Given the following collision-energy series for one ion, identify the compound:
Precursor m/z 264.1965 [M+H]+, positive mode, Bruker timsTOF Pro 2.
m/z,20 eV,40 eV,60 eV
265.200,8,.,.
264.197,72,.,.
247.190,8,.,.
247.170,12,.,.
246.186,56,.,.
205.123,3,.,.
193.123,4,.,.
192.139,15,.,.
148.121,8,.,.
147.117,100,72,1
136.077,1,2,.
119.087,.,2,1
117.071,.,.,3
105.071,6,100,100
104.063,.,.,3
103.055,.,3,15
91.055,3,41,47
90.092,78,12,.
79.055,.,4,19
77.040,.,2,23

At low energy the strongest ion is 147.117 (C11H15+), but at high energy 105.071 (C8H9+) outgrows it.
Q: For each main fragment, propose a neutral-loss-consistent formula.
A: 247.170 C16H23O2+; 246.186 C16H24NO+; 192.139 C12H18NO+; 147.117 C11H15+; 105.071 C8H9+; 103.055 C8H7+; 91.055 C7H7+; 90.092 C4H12NO+
Q: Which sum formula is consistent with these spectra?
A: C16H25NO2
Q: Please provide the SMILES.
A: CC(C)Cc1ccc(CC(=O)NC(C)CCO)cc1
